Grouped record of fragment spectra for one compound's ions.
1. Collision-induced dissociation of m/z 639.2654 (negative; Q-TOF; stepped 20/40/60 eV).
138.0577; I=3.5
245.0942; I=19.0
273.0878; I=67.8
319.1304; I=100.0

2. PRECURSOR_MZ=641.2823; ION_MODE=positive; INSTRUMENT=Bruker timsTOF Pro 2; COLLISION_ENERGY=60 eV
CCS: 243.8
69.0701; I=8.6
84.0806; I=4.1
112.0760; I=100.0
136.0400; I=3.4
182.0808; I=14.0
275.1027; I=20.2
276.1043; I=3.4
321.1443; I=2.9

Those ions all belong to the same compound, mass 320.1363 from 639.2654 as [2M-H]-; 320.1375 from 641.2823 as [2M+H]+.
1. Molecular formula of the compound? C16H20N2O5
2. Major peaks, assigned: from the [2M-H]- precursor, 319.1304 C16H19N2O5-, 273.0878 C14H13N2O4-, 245.0942 C13H13N2O3-, 138.0577 C7H8NO2-
3. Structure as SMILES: CCOC(=O)c1cc(NC(=O)C2CCCCC(=O)N2)ccc1O
